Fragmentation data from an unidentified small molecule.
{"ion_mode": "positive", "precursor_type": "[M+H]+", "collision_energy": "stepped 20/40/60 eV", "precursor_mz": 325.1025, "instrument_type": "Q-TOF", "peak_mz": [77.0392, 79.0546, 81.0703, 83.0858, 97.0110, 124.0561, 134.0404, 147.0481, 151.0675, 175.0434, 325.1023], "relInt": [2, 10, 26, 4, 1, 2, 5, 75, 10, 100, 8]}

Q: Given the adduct [M+H]+, what is the neutral mass? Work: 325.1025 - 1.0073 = 324.0952 Da.
Accurate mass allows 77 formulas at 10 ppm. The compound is C15H17FN2O3S (+2.6 ppm, 8 rings plus double bonds).
Consistent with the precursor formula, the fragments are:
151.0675 C8H8FN2+, loss of C7H10O3S
147.0481 C6H11O2S+, loss of C9H7FN2O
83.0858 C6H11+, loss of C9H7FN2O3S
81.0703 C6H9+, loss of C9H9FN2O3S
Which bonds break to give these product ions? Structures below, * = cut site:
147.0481 *CC1CCCS(=O)(=O)C1
Formula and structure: C15H17FN2O3S; C1CCC(Cc2nc(-c3cc(F)ccc3C)no2)CS1(=O)=O
